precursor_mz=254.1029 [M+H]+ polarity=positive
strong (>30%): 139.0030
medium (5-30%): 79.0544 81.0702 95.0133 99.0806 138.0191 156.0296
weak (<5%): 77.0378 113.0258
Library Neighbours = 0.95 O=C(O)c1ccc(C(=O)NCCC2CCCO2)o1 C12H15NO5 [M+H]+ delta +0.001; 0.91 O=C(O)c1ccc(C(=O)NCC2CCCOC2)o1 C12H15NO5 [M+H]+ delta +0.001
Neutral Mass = 253.0950
Formula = C12H15NO5
Fragments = 156.0296 C6H6NO4+, 139.0030 C6H3O4+, 95.0133 C5H3O2+, 81.0702 C6H9+, 79.0544 C6H7+
Smiles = CC(NC(=O)c1ccc(C(=O)O)o1)C1CCCO1
Instrument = Bruker timsTOF Pro 2
Collision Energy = 40 eV
Ccs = 155.6
